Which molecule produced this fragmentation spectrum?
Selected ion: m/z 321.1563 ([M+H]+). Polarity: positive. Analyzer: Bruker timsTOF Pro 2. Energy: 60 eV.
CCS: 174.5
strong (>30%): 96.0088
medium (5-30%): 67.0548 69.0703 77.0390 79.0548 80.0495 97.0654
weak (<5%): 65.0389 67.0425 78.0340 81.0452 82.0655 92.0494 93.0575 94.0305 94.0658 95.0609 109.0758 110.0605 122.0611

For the [M+H]+ case the neutral comes to 321.1563 - 1.0073 = 320.1490 Da.
Formula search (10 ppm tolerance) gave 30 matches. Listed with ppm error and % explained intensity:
C15H20N4O4 +1.8 ppm, 100%
C12H21FN4O5 -1.8 ppm, 100%
C13H25N2O5P -3.4 ppm, 100%
Parsimony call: C15H20N4O4 (+1.8 ppm, RDBE 8) beats C12H21FN4O5, which covers the fragments equally but needs more heteroatom kinds.
Sub-formulas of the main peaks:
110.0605 C6H8NO+, loss of C9H13N3O3
97.0654 C6H9O+, loss of C9H12N4O3
96.0088 C4H2NO2+, loss of C11H19N3O2
94.0658 C6H8N+, loss of C9H13N3O4
82.0655 C5H8N+, loss of C10H13N3O4
79.0548 C6H7+, loss of C9H14N4O4
77.0390 C6H5+, loss of C9H16N4O4
69.0703 C5H9+, loss of C10H12N4O4
67.0548 C5H7+, loss of C10H14N4O4
Fragment-to-structure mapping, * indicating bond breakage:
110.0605 *NC(*)C1CCOCC1
97.0654 *C(*)C1CCOCC1
96.0088 *C(=O)c1ccon1
Pretty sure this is C(NC(=O)c1ccon1)(c1nc(C(C)C)no1)C1CCOCC1 - formula checks out as C15H20N4O4.
